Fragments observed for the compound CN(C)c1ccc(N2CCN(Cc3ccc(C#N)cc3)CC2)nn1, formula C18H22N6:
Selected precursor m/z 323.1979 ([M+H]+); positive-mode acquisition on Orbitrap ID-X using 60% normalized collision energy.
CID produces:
strong (>30%): 109.0630 [C5H7N3+] 116.0491 [C8H6N+] 122.0708 [C6H8N3+] 151.0974 [C7H11N4+] 165.1131 [C8H13N4+]
medium (5-30%): 44.0493 [C2H6N+] 119.0850 123.0786 [C6H9N3+] 124.0864 [C6H10N3+] 134.0708 [C7H8N3+] 135.0787 [C7H9N3+] 137.0818 [C6H9N4+] 137.0944 [C7H11N3+] 138.0895 [C6H10N4+] 148.0865 [C8H10N3+] 149.0818 [C7H9N4+] 163.0975 [C8H11N4+] 177.1132 [C9H13N4+] 191.1288 [C10H15N4+] 206.1397 [C10H16N5+]
